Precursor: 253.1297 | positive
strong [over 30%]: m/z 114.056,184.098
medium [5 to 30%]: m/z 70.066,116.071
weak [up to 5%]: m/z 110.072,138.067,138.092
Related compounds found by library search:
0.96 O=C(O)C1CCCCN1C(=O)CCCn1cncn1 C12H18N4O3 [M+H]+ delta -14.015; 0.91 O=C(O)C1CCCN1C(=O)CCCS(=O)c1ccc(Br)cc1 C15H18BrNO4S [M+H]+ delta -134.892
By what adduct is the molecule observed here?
[M+H]+
Possible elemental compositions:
C11H16N4O3 (+0.7 ppm), C9H21N2O4P (-5.8 ppm), C11H19ClF2N2 (+7.7 ppm); 10 CHNOPSFCl formulas within 10 ppm
Deduce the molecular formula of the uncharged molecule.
C11H16N4O3
What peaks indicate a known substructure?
70.066 = pyrrolinium (proline/pyrrolidine immonium)
Compute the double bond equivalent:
6
Write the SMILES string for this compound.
O=C(O)C1CCCN1C(=O)CCCn1cncn1
Instrument:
Bruker timsTOF Pro 2
Which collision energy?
40 eV
CCS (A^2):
151.1
